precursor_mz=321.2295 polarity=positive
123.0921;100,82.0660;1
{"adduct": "[M+H]+", "candidate_formulas": "C10H28N10S (+1.0 ppm), C15H33N2O3P (-2.0 ppm), C17H28N4O2 (+3.1 ppm), C16H32O6 (+7.3 ppm), C10H25FN10O (+7.9 ppm); 12 CHNOPSFCl formulas within 10 ppm", "formula": "C17H28N4O2", "smiles": "Cc1nn(C)c(C)c1CN1CC(C)C(C(=O)N2CCOCC2)C1", "instrument": "Bruker timsTOF Pro 2", "collision_energy": "60 eV"}
